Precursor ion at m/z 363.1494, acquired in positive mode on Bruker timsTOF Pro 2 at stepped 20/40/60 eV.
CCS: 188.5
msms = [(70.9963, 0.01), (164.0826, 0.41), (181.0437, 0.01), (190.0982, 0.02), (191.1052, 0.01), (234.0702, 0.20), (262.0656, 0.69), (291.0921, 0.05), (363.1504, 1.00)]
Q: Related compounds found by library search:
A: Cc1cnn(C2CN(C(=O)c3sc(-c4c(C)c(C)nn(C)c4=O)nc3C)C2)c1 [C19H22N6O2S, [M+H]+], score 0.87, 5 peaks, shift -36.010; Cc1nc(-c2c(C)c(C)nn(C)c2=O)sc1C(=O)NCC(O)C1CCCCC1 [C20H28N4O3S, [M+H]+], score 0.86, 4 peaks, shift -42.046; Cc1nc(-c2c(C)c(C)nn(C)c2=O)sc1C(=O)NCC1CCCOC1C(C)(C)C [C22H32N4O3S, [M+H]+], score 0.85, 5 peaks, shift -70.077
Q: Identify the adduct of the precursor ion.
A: [M+H]+
Q: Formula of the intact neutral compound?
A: C17H22N4O3S
Q: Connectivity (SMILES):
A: COC1(C)CN(C(=O)c2sc(-c3c(C)c(C)nn(C)c3=O)nc2C)C1
